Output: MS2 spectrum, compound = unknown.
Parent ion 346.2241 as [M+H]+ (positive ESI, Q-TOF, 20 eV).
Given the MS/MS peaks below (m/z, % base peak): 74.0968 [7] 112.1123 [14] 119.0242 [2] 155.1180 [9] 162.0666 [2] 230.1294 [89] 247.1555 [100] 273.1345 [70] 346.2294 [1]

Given [M+H]+, one obtains M = 346.2241 - 1.0073 = 345.2168 Da.
For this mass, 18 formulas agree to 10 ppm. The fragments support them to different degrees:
C18H27N5O2 +1.0 ppm, 100%
C13H28ClN9 +3.5 ppm, 100%
C16H26F3N5 +8.1 ppm, 99%
In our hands C18H27N5O2 and C13H28ClN9 covered the product ions equally; we went with C18H27N5O2 (+1.0 ppm, RDBE 8).
Can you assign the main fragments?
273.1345 C14H17N4O2+, loss of C4H11N
247.1555 C13H19N4O+, loss of C5H9NO
230.1294 C13H16N3O+, loss of C5H12N2O
155.1180 C8H15N2O+, loss of C10H13N3O
112.1123 C7H14N+, loss of C11H14N4O2
74.0968 C4H12N+, loss of C14H16N4O2
Bond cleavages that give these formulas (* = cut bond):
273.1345 *C(=O)NC(C)C1CCCN(C(=O)c2c[nH]c(C#N)c2)C1
247.1555 *NC(C)C1CCCN(C(=O)c2c[nH]c(C#N)c2)C1
230.1294 *C(C)C1CCCN(C(=O)c2c[nH]c(C#N)c2)C1
112.1123 *C(C)C1CCCN(*)C1
Note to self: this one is CC(NC(=O)NC(C)(C)C)C1CCCN(C(=O)c2c[nH]c(C#N)c2)C1, C18H27N5O2.
